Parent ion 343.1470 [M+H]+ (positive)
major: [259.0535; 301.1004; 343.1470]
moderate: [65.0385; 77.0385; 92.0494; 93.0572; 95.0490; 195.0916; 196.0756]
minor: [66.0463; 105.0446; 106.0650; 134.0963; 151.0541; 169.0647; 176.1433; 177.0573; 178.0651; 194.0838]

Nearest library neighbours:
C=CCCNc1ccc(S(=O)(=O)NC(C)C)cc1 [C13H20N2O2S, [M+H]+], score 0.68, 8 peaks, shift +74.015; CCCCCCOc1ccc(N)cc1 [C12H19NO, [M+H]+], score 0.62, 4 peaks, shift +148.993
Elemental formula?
C19H22N2O2S
Which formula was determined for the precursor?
C19H23N2O2S+
What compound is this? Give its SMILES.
CC(C)c1cccc(C(C)C)c1NC1=NS(=O)(=O)c2ccccc21
Instrument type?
Orbitrap ID-X, MSn scans merged into one pseudo-MS2
CE:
stepped or merged NCE 20/30/40/60
